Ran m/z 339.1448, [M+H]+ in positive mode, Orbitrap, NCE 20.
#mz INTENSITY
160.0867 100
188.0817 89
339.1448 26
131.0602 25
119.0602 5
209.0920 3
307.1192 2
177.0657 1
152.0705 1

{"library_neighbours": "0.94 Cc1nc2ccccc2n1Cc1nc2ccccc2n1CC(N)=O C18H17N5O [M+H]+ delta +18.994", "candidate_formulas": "C14H23FO8 (-0.5 ppm), C18H18N4O3 (-1.1 ppm), C13H27ClN4S2 (+2.8 ppm), C12H24Cl2N6O (-4.0 ppm); 28 CHNOPSFCl formulas within 5 ppm", "formula": "C18H18N4O3", "fragments": "188.0817 C10H10N3O+; 160.0867 C9H10N3+; 131.0602 C8H7N2+", "smiles": "COC(=O)c1ccccc1NC(=O)CNCn1cnc2ccccc21"}
